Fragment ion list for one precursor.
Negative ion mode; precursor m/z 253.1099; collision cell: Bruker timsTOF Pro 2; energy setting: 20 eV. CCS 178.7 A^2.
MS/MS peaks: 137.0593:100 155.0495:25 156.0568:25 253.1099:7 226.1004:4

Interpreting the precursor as [M-H]- gives M = 253.1099 + 1.0073, i.e. 254.1172 Da.
Accurate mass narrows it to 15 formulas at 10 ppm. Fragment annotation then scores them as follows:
C14H14N4O +1.6 ppm, 100%
C12H19N2O2P -4.9 ppm, 84%
C9H14F4N4 +6.8 ppm, 81%
C7H11FN10 +7.7 ppm, 97%
C14H14N4O and C7H11FN10 tie on the fragments. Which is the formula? C14H14N4O (+1.6 ppm, RDBE 10).
How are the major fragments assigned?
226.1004 C13H12N3O-, loss of hydrogen cyanide (CHN)
156.0568 C9H6N3-, loss of C5H7NO
137.0593 C6H7N3O-, loss of C8H6N
Suggested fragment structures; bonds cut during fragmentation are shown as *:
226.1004 *c1ccc(CNc2nnc(CC3CC3)o2)cc1
137.0593 *Nc1nnc(CC2CC2)o1
Annotation: c1(CNc2nnc(CC3CC3)o2)ccc(C#N)cc1, C14H14N4O
